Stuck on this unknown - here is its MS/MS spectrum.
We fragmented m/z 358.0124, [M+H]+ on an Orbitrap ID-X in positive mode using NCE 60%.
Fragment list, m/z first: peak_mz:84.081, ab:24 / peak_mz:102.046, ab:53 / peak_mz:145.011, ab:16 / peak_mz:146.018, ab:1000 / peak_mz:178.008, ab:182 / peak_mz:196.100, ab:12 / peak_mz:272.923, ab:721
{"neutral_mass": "357.0048", "precursor_ion": "C14H17INS+", "fragments": "272.923 C9H6IS+, 146.018 C9H6S+", "neutral_losses": "C5H11N (piperidine) to 272.923", "diagnostic_ions": "84.081 = tetrahydropyridinium (piperidine type)", "formula": "C14H16INS", "rdbe": "7", "groups": "tertiary amine, benzene ring, piperidine, thiophene", "smiles": "Ic1ccc2scc(CN3CCCCC3)c2c1", "name": "1-[(5-iodo-1-benzothiophen-3-yl)methyl]piperidine"}
